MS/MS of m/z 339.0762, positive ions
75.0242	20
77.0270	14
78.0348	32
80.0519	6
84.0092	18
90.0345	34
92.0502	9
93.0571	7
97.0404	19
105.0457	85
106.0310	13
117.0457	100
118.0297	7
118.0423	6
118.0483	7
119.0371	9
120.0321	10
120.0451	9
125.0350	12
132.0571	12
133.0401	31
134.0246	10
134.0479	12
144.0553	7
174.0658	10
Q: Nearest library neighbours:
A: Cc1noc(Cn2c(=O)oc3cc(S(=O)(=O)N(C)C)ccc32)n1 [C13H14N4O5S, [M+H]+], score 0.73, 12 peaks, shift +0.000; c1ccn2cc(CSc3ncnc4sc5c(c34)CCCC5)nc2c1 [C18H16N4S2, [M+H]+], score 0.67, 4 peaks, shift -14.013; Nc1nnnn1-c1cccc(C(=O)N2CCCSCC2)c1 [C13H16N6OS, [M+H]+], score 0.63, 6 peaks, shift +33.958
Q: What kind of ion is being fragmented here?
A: [M+H]+
Q: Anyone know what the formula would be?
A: C13H14N4O5S
Q: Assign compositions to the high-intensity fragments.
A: 174.0658 C9H8N3O+, 134.0246 C7H4NO2+, 120.0451 C7H6NO+, 118.0297 C7H4NO+, 97.0404 C4H5N2O+, 92.0502 C6H6N+, 90.0345 C6H4N+
Q: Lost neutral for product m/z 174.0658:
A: C4H7NO4S
Q: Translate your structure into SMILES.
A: Cc1nc(Cn2c(=O)oc3cc(S(=O)(=O)N(C)C)ccc32)no1
Q: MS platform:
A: Bruker timsTOF Pro 2
Q: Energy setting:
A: 60 eV
Q: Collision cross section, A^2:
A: 178.8
